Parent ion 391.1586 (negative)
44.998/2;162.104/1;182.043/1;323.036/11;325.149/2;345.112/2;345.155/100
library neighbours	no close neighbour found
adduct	[M+HCOO]-
formula	C18H20F2N4O
fragments	345.155 C18H19F2N4O-
groups	urea; benzene ring; pyrazole
smiles	N1(C(=O)NC(c2ccccc2)C(F)F)CCn2nc(C3CC3)cc2C1
instrument	Orbitrap ID-X
collision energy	15% (normalized)
